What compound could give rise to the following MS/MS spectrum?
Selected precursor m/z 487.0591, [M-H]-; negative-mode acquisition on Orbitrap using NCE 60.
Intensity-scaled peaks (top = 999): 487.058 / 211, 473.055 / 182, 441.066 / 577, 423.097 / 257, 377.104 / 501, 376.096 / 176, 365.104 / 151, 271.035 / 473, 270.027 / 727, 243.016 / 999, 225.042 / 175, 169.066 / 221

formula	C25H16N2O7S
smiles	c1(S(=O)(=O)Nc2cc(O)c3c(=O)c4cc([N+](=O)[O-])ccc4oc3c2)ccc(-c2ccccc2)cc1
name	PGAM1-IN-2
